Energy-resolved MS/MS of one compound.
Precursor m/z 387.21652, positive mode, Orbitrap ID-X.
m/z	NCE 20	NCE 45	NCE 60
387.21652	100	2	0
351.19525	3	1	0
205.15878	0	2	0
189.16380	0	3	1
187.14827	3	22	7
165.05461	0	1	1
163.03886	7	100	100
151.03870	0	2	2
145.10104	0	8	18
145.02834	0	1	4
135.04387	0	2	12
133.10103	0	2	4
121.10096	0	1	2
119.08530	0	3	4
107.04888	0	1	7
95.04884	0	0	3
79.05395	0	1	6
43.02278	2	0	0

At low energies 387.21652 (C23H31O5+) dominates the spectrum; 163.03886 (C9H7O3+) does so at high energies.
ADDUCT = [M+H-H2O]+
FRAGMENTS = 187.14827 C14H19+, 163.03886 C9H7O3+, 145.10104 C11H13+, 135.04387 C8H7O2+
FORMULA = C23H32O6
SMILES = CC12CC(O)C(O)C(C)(C)C1CCC(C)C21Cc2c(O)cc(CO)c(C=O)c2O1
NAME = Mer NF5003B
